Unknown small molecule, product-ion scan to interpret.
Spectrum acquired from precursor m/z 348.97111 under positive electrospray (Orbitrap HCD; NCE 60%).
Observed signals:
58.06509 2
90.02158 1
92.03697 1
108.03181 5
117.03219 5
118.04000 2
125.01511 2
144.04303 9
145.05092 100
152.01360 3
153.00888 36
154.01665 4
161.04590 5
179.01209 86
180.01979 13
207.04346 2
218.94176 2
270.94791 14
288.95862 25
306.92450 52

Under [M+H]+, neutral M equals 348.97111 - 1.0073 = 347.9638 Da.
The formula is C10H10ClIN4 (-0.1 ppm, RDBE 7).
Here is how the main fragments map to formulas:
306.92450 C7H5ClIN4+, loss of propene (C3H6)
270.94791 C7H4IN4+, loss of C3H7Cl
180.01979 C7H5ClN4+, loss of C3H6I
179.01209 C7H4ClN4+, loss of C3H7I
145.05092 C7H5N4+, loss of C3H6ClI
144.04303 C7H4N4+, loss of C3H7ClI
Spectrum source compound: CC(C)n1cc(-c2ccnc(Cl)n2)c(I)n1, C10H10ClIN4.
